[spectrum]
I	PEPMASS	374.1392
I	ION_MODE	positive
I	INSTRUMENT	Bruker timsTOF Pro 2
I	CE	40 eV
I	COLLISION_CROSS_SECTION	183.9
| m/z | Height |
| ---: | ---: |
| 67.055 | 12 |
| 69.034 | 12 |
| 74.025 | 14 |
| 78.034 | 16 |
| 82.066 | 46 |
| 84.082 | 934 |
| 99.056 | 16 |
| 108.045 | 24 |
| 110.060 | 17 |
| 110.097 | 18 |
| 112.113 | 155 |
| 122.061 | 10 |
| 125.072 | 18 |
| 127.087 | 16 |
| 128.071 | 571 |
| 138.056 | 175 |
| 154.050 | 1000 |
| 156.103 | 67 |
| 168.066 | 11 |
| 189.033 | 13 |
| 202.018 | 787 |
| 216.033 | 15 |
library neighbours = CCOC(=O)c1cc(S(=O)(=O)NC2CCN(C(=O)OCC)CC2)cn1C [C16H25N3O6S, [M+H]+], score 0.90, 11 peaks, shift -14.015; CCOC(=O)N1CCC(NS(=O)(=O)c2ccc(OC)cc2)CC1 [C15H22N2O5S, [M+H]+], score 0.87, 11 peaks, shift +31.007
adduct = [M+H]+
formula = C15H23N3O6S
precursor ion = C15H24N3O6S+
fragments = 202.018 C7H8NO4S+, 138.056 C7H8NO2+, 128.071 C6H10NO2+, 112.113 C7H14N+, 84.082 C5H10N+
diagnostic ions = 84.082 = tetrahydropyridinium (piperidine type)
smiles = CCOC(=O)N1CCC(NS(=O)(=O)c2cc(C(=O)OC)n(C)c2)CC1
